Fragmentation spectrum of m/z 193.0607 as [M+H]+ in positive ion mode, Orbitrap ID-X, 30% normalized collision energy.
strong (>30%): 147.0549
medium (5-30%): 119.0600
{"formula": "C9H8N2O3", "fragments": "147.0549 C8H7N2O+, 119.0600 C7H7N2+", "rdbe": "7", "smiles": "O=C(O)Cn1c(=O)[nH]c2ccccc21"}
